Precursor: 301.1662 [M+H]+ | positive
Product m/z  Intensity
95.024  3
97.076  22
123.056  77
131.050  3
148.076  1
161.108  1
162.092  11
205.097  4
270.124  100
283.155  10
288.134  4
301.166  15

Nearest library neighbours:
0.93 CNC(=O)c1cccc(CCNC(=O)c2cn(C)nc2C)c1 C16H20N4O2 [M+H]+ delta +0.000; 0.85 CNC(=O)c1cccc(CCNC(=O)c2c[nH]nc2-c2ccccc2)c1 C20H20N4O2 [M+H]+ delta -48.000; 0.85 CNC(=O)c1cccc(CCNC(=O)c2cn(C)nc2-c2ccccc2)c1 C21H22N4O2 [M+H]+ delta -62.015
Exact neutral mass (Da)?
300.1586
Formulas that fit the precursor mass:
C16H20N4O2 (+1.0 ppm), C9H20N10S (-1.3 ppm), C11H21ClN8 (+3.8 ppm), C8H25ClN8S (-7.4 ppm), C14H19F3N4 (+9.1 ppm); 27 CHNOPSFCl formulas within 10 ppm
Formula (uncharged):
C16H20N4O2
Identify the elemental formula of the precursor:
C16H21N4O2+
Canonical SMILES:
CCn1cc(C(=O)NCCc2cccc(C(=O)NC)c2)cn1
Annotated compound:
1-ethyl-N-{2-[3-(methylcarbamoyl)phenyl]ethyl}-1H-pyrazole-4-carboxamide
Instrument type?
Bruker timsTOF Pro 2
CE:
20 eV
Collision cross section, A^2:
167.6
